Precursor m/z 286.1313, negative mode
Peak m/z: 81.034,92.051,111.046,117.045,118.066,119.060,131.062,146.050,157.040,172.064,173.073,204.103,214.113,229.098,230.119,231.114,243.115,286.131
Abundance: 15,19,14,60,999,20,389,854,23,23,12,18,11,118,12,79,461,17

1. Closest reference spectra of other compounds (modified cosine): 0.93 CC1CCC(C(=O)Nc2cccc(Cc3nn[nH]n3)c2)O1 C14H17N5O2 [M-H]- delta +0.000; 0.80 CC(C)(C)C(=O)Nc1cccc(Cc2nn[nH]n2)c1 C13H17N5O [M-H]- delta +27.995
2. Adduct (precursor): [M-H]-
3. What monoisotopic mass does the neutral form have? 287.1382
4. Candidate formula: C14H17N5O2
5. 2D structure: c1(Cc2nn[nH]n2)cccc(NC(=O)C2CCCCO2)c1
6. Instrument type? Bruker timsTOF Pro 2
7. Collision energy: 40 eV
8. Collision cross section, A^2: 179.0
